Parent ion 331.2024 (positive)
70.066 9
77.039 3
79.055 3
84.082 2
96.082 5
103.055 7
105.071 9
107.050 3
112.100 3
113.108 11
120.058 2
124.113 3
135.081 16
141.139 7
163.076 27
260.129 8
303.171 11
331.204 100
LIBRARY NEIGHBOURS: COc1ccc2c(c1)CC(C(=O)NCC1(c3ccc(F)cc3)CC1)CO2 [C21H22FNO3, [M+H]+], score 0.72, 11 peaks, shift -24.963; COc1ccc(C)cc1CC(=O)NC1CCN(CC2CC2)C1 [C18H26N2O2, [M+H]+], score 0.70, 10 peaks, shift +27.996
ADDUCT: [M+H]+
FORMULA: C19H26N2O3
FRAGMENTS: 303.171 C17H23N2O3+, 163.076 C10H11O2+, 135.081 C9H11O+, 113.108 C6H13N2+, 105.071 C8H9+
NEUTRAL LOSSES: C2H4 (ethylene) to 303.171
NAME: 1'-(6-methoxy-3,4-dihydro-2H-1-benzopyran-3-carbonyl)-1,3'-bipyrrolidine
SMILES: COc1ccc2c(c1)CC(C(=O)N1CCC(N3CCCC3)C1)CO2
INSTRUMENT: Bruker timsTOF Pro 2
COLLISION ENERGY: stepped 20/40/60 eV
CCS: 174.1
